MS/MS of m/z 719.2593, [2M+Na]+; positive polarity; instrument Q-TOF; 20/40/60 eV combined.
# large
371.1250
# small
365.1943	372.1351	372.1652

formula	C17H21ClN4O2
